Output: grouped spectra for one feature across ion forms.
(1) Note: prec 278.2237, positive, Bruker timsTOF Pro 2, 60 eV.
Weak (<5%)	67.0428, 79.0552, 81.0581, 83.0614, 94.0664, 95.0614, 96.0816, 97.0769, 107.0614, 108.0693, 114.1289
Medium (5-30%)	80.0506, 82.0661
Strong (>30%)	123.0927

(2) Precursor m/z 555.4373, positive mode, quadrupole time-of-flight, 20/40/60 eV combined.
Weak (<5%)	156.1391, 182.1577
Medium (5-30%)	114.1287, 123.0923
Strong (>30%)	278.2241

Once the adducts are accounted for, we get 277.2164 from 278.2237 as [M+H]+, 277.2150 from 555.4373 as [2M+H]+.
- Identify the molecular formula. C16H27N3O
- Which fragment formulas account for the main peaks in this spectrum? from the [2M+H]+ precursor, 278.2241 C16H28N3O+; 123.0923 C7H11N2+; 114.1287 C7H16N+
- Structure, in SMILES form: CCC1CCCN(C(=O)CC(C)c2c(C)n[nH]c2C)C1
